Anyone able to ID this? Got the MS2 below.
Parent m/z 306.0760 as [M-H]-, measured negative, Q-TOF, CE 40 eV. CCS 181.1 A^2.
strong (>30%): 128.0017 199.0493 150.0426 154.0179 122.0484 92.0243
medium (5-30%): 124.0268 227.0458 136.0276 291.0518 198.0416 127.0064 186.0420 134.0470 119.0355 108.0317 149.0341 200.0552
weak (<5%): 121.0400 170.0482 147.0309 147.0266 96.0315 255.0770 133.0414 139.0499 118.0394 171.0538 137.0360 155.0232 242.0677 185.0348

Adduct [M-H]- -> M = 306.0760 + 1.0073 = 307.0833 Da
Mass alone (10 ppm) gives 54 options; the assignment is C13H14ClN5O2, error -1.1 ppm, RDBE 9.
The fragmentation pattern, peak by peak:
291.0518 C12H10ClN5O2-, loss of a methyl radical (CH3)
198.0416 C9H4N5O-, loss of C4H9ClO
154.0179 C6H5ClN3-, loss of C7H8N2O2
128.0017 C4H3ClN3-, loss of C9H10N2O2
92.0243 C4H2N3-, loss of C9H11ClN2O2
Matched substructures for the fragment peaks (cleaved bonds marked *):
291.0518 *Oc1cnc(C2CCCN2c2ncncc2Cl)[nH]c1=O
154.0179 *CCN(*)c1ncncc1Cl
128.0017 *N(*)c1ncncc1Cl
Our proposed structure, COc1cnc(C2CCCN2c2ncncc2Cl)[nH]c1=O, matches the formula C13H14ClN5O2.
